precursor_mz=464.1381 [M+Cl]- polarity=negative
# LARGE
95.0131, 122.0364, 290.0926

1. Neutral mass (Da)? 429.1689
2. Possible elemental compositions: C25H23N3O4 (-0.4 ppm), C13H23F4N9OS (+1.1 ppm), C15H29FN3O8P (+2.5 ppm), C19H29Cl2N5O2 (-2.6 ppm); 80 CHNOPSFCl formulas within 5 ppm
3. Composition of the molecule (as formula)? C25H23N3O4
4. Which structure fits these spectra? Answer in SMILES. COc1cc(OC)cc(C(=O)Nc2ccc(-n3c(C)nc4ccccc4c3=O)cc2C)c1
5. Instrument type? Orbitrap ID-X
6. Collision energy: 60% (normalized)
